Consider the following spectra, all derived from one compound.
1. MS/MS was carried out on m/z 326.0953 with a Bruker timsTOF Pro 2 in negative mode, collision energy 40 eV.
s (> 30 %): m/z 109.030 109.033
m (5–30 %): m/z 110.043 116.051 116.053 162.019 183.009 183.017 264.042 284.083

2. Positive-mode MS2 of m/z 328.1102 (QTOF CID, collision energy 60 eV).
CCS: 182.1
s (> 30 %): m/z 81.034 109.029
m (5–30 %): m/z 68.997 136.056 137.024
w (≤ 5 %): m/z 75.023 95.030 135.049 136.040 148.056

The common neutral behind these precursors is 327.1026 from 326.0953 as [M-H]-; 327.1029 from 328.1102 as [M+H]+.
formula	C17H14FN3O3
fragments	from the [M+H]+ precursor, 137.024 C7H5O3+, 109.029 C6H5O2+, 95.030 C6H4F+, 81.034 C5H5O+
smiles	Cc1c(NC(=O)c2cc(O)cc(O)c2)cnn1-c1ccccc1F
